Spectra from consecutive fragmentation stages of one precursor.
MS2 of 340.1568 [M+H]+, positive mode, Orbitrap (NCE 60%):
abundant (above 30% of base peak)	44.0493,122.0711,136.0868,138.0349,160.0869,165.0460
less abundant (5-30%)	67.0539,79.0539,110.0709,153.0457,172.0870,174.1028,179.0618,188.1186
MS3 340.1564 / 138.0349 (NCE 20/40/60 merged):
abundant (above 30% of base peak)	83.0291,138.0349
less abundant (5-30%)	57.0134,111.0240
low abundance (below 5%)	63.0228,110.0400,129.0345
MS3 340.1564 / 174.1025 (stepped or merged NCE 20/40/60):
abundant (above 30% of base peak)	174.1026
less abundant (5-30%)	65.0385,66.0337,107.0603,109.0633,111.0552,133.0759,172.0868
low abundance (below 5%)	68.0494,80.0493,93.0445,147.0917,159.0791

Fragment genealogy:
C18H19FN5O+, minus C11H14N4 gives C7H5FNO+
C18H19FN5O+, minus C8H7FN2O gives C10H12N3+
{"formula": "C18H18FN5O", "smiles": "Cc1ccnc(N2CC3CN(c4nc5ccc(F)cc5o4)CC3C2)n1"}
